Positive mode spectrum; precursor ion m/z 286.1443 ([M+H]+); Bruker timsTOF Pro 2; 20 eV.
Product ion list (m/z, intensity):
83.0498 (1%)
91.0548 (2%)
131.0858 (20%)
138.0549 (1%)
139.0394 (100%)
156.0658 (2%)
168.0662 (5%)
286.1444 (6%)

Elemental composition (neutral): C17H19NO3
Which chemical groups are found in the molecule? amide; alcohol; benzene ring; furan
Tentative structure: Cc1cc(CO)oc1C(=O)NCC1CC1c1ccccc1
